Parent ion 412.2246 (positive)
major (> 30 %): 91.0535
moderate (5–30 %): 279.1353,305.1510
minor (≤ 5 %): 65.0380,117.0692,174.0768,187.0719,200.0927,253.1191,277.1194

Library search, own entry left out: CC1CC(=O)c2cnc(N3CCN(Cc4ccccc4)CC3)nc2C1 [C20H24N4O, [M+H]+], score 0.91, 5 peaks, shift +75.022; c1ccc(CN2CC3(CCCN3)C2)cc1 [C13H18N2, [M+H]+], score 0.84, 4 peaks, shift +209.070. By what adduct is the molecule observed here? [M+H]+. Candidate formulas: C26H28F3N (-0.1 ppm), C19H36F2NO2PS (+0.2 ppm), C24H25N7 (+0.4 ppm), C10H28F3N9O5 (+1.9 ppm); 35 CHNOPSFCl formulas within 5 ppm. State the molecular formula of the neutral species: C24H25N7. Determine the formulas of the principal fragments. 305.1510 C17H17N6+, 279.1353 C15H15N6+, 253.1191 C13H13N6+, 174.0768 C8H8N5+. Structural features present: tertiary amine, benzene ring, piperazine, pyrimidine. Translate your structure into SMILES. c1ccc(CNc2nc(N3CCN(Cc4ccccc4)CC3)nc3nccnc23)cc1. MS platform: Orbitrap ID-X. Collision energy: NCE 60%.
